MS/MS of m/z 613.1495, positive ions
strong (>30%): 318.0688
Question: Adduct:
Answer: [2M+Na]+
Question: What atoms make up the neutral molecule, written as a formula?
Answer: C13H14FN3O2S
Question: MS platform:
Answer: Bruker timsTOF Pro 2
Question: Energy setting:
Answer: 40 eV
Question: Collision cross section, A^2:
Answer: 292.7
